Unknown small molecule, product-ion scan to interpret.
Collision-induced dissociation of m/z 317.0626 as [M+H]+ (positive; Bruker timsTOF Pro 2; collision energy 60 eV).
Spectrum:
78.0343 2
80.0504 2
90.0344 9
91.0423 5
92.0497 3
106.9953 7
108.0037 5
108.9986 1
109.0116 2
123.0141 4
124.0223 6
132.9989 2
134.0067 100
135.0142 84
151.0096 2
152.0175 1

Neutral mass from [M+H]+: 317.0626 - 1.0073 = 316.0553 Da.
Accurate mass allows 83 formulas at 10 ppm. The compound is C12H16N2O4S2 (+0.6 ppm, 6 rings plus double bonds).
Peak-by-peak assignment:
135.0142 C7H5NS+, loss of C5H12NO4S
134.0067 C7H4NS+, loss of C5H13NO4S
Everything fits 2-({N-methylthieno[3,2-b]pyridine-6-sulfonamido}methyl)propane-1,3-diol, C12H16N2O4S2, SMILES CN(CC(CO)CO)S(=O)(=O)c1cnc2ccsc2c1.
